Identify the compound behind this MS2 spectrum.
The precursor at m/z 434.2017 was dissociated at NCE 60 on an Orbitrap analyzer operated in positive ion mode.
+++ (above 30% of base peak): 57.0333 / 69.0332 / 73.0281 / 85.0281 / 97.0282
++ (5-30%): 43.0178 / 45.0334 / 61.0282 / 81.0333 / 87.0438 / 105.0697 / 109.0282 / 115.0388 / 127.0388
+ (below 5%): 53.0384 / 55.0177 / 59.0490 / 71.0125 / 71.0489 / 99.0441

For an [M+NH4]+ ion, the uncharged species has mass 434.2017 - 18.0338 = 416.1679 Da.
Tolerance 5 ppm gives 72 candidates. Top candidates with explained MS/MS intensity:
C13H21FN10O5 -0.4 ppm, 100%
C19H28O10 -0.9 ppm, 100%
C14H25N8O5P -1.6 ppm, 100%
C16H20N10O4 +2.3 ppm, 100%
Parsimony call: C19H28O10 (-0.9 ppm, RDBE 6) beats C16H20N10O4, which covers the fragments equally but needs more heteroatom kinds.
Annotated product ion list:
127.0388 C6H7O3+, loss of C13H25NO7
105.0697 C8H9+, loss of C11H23NO10
97.0282 C5H5O2+, loss of C14H27NO8
85.0281 C4H5O2+, loss of C15H27NO8
73.0281 C3H5O2+, loss of C16H27NO8
69.0332 C4H5O+, loss of C15H27NO9
61.0282 C2H5O2+, loss of C17H27NO8
57.0333 C3H5O+, loss of C16H27NO9
45.0334 C2H5O+, loss of C17H27NO9
Spectrum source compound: OCC1OC(OCCc2ccccc2)C(OC2OCC(O)C(O)C2O)C(O)C1O, C19H28O10.
Which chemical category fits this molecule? Carbohydrates and carbohydrate conjugates
